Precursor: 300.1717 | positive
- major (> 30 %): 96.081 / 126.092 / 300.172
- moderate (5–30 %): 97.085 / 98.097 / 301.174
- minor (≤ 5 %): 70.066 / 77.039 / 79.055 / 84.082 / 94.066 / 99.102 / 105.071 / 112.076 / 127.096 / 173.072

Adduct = [M+H]+
Neutral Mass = 299.1634
Candidate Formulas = C14H22FN3O3 (-0.3 ppm), C17H21N3O2 (+3.5 ppm), C9H26ClN7S (-4.9 ppm), C14H25ClF3N (+5.6 ppm), C12H21F4N3O (+7.8 ppm); 22 CHNOPSFCl formulas within 10 ppm
Formula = C17H21N3O2
Diagnostic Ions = 77.039 = phenyl; 70.066 = pyrrolinium (proline/pyrrolidine immonium)
Smiles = CCc1ccc(-c2noc(C3CN4CCCC4CO3)n2)cc1
Instrument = Bruker timsTOF Pro 2
Collision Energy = stepped 20/40/60 eV
Ccs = 181.9
